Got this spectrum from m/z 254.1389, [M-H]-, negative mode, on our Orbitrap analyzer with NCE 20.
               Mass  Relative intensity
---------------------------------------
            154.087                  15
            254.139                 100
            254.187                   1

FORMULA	C13H21NO4
SMILES	CC(C)(C)OC(=O)N1CC2CCCC2(C(=O)O)C1
